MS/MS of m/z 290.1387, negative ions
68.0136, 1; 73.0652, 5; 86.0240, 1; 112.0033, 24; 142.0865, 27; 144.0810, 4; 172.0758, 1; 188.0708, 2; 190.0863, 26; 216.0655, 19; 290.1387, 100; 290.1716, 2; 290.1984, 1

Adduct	[M-H]-
Candidate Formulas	C10H22N5O3P (-0.2 ppm), C11H21F4NO3 (+0.8 ppm), C16H21NO4 (-3.7 ppm); 9 CHNOPSFCl formulas within 5 ppm
Formula	C16H21NO4
Fragments	216.0655 C12H10NO3-; 190.0863 C11H12NO2-; 142.0865 C7H12NO2-; 112.0033 C4H2NO3-; 73.0652 C4H9O-
Neutral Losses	C5H8O2 (a Boc group, as isobutene + CO2) to 190.0863
Groups	carboxylic acid; carbamate; benzene ring; pyrrolidine
Smiles	CC(C)(C)OC(=O)N1CC(c2ccccc2)CC1C(=O)O
Instrument	Orbitrap ID-X
Collision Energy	NCE 20
